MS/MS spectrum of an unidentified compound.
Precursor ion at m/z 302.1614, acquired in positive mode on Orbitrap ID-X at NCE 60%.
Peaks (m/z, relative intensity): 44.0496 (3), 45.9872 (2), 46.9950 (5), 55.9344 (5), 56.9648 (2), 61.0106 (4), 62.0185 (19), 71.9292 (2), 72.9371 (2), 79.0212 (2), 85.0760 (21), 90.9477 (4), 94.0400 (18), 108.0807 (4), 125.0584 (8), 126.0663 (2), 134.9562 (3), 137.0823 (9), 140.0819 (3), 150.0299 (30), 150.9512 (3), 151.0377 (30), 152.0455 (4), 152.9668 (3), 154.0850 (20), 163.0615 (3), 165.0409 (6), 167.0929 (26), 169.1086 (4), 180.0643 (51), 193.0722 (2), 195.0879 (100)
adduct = [M+H]+
formula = C15H19N5O2
smiles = COc1ncc(NC(=O)Nc2cccc(C)c2)c(N(C)C)n1
